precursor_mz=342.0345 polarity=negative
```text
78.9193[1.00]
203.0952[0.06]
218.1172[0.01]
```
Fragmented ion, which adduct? [M-H]-
Give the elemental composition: C14H18BrNO4
Q: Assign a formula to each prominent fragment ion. 203.0952 C12H13NO2-; 78.9193 Br-
What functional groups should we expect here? carboxylic acid; amide; methoxy; benzene ring; aryl bromide
Canonical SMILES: COc1cc(Br)ccc1C(C)NC(=O)C(C)(C)C(=O)O
Which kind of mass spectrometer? Bruker timsTOF Pro 2
Energy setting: 40 eV
CCS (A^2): 175.8
